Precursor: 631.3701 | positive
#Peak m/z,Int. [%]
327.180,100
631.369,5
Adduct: [2M+Na]+
Formula: C16H24N4O2
Fragments: 327.180 C16H24N4NaO2+
Rdbe: 7
Instrument: Bruker timsTOF Pro 2
Collision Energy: 20 eV
Ccs: 259.3
